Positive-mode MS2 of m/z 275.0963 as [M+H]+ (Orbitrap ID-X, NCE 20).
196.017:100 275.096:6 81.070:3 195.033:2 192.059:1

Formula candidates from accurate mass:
C13H14N4OS (+0.7 ppm), C8H17F2N2O4P (-1.4 ppm), C9H19FO6S (+1.4 ppm); 15 CHNOPSFCl formulas within 5 ppm
What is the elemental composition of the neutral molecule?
C13H14N4OS
Q: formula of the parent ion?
C13H15N4OS+
Assigned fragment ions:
81.070 C6H9+
Loss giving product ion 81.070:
C7H6N4OS
Proposed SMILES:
C=CCN(C(=O)c1csc(-c2cnc[nH]2)n1)C1CC1
